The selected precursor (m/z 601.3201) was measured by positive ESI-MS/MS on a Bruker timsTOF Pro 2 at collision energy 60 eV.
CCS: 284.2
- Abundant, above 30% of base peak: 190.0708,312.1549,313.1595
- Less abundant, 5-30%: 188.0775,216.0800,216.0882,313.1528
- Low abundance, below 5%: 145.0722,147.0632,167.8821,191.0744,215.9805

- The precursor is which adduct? [2M+Na]+
- Exact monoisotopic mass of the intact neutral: 289.1651
- Formula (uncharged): C13H19N7O
- Precursor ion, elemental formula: C26H38N14NaO2+
- Main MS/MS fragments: 312.1549 C13H19N7NaO+, 216.0882 C10H10N5O+, 190.0708 C6H9N5NaO+
- Which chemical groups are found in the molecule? amide, imidazole
- Predicted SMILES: CCn1ccnc1C(C)NC(=O)c1nc2n(n1)CCCN2
